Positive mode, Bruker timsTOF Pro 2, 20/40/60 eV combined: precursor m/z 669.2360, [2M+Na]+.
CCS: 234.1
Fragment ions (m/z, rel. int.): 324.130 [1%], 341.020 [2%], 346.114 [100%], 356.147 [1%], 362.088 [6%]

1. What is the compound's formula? C16H16F3N3O
2. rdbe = 9
